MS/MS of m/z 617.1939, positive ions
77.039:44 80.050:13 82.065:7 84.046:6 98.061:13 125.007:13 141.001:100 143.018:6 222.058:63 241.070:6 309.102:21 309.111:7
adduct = [2M+H]+
formula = C13H16N4O3S
fragments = 222.058 C11H12NO2S+; 143.018 C6H7O2S+; 141.001 C6H5O2S+; 98.061 C5H8NO+; 84.046 C4H6NO+; 82.065 C5H8N+; 80.050 C5H6N+; 77.039 C6H5+
diagnostic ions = 77.039 = phenyl
smiles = O=S(=O)(c1ccccc1)N1CCC(O)(Cn2ccnn2)C1
name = 1-(benzenesulfonyl)-3-[(1H-1,2,3-triazol-1-yl)methyl]pyrrolidin-3-ol
instrument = Bruker timsTOF Pro 2
collision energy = 60 eV
ccs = 226.2
